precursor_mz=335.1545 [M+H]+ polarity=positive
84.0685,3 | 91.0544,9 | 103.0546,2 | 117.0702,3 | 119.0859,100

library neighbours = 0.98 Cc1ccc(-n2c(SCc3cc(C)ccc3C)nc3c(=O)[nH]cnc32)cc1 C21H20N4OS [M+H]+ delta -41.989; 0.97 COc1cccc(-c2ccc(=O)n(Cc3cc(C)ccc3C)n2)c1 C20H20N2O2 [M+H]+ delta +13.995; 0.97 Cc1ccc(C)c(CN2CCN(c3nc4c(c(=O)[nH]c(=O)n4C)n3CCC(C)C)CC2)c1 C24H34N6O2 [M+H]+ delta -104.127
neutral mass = 334.1463
candidate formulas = C16H22N4O2S (+2.6 ppm), C14H24FN2O4P (+4.3 ppm), C9H25ClFN6O2P (+6.9 ppm), C21H22N2S (-9.4 ppm); 55 CHNOPSFCl formulas within 10 ppm
formula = C16H22N4O2S
fragments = 119.0859 C9H11+; 117.0702 C9H9+; 91.0544 C7H7+
smiles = Cc1cccc(CN2CCN(S(=O)(=O)c3cc[nH]n3)CC2)c1C
instrument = Bruker timsTOF Pro 2
collision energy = 40 eV
ccs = 176.8
